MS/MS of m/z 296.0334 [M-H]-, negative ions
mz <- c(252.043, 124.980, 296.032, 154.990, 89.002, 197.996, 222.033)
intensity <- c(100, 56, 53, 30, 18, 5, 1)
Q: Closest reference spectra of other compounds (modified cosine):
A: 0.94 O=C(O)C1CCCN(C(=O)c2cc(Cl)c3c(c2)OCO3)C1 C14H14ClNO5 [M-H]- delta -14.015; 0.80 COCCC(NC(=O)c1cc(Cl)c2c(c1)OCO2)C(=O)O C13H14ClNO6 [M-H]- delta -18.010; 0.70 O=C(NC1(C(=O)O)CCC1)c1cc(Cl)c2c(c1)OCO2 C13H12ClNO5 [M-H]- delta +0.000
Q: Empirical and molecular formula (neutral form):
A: C13H12ClNO5
Q: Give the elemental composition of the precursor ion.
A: C13H11ClNO5-
Q: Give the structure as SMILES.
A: O=C(O)C1CCN(C(=O)c2cc(Cl)c3c(c2)OCO3)C1
Q: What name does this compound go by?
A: 1-(7-chloro-1,3-dioxaindane-5-carbonyl)pyrrolidine-3-carboxylic acid
Q: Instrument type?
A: Bruker timsTOF Pro 2
Q: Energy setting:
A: stepped 20/40/60 eV
Q: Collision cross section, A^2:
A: 180.9
